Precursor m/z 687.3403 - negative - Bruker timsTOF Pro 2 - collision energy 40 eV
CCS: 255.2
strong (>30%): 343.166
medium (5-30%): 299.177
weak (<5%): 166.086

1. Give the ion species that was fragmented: [2M-H]-
2. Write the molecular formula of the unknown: C19H24N2O4
3. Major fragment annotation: 343.166 C19H23N2O4-; 299.177 C18H23N2O2-
4. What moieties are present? carboxylic acid, amide, lactam, benzene ring
5. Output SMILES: C1CCCCN(CC(=O)N2CCc3cccc(C(=O)O)c3C2)C(=O)C1
6. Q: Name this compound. 2-[2-(2-oxoazocan-1-yl)acetyl]-1,2,3,4-tetrahydroisoquinoline-8-carboxylic acid
